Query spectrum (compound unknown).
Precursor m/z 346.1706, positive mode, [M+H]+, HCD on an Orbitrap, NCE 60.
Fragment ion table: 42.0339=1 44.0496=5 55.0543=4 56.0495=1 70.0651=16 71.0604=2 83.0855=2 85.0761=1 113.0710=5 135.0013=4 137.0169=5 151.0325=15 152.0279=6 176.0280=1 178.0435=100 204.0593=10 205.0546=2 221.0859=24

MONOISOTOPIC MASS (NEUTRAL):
345.1623
Which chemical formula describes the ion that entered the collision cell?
C17H24N5OS+
Mass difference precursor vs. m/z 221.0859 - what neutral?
C7H11NO
What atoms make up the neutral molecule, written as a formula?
C17H23N5OS
Structural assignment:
O=C(NC1CCCCC1)N1CCN(c2ncnc3sccc23)CC1
